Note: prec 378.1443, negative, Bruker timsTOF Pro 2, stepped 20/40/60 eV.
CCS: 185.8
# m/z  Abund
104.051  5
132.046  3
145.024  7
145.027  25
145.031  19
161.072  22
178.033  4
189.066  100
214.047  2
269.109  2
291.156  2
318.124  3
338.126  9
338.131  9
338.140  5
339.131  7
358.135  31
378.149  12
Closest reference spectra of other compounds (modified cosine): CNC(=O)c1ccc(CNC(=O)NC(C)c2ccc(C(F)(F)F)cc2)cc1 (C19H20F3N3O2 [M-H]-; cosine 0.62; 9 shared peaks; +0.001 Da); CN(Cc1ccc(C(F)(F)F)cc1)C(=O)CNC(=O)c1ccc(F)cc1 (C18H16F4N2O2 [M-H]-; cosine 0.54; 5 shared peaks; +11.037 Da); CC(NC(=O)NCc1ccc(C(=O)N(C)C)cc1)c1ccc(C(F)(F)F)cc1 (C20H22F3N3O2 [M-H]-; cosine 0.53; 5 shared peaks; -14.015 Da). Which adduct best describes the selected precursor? [M-H]-. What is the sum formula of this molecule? C19H20F3N3O2. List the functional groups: amide, urea, benzene ring, trifluoromethyl. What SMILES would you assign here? CNC(=O)c1cccc(CNC(=O)NC(C)c2ccc(C(F)(F)F)cc2)c1.
